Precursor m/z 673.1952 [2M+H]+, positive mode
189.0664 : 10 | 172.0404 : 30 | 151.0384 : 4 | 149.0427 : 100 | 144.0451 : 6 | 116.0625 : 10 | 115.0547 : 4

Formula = C19H16N2O2S
Fragments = 189.0664 C10H9N2O2+; 172.0404 C10H6NO2+; 149.0427 C9H9S+; 144.0451 C9H6NO+; 116.0625 C9H8+
Smiles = O=C(NC1CCSc2ccccc21)c1cc2ccccc2c(=O)[nH]1
Instrument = Bruker timsTOF Pro 2
Collision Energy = 60 eV
Ccs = 273.7
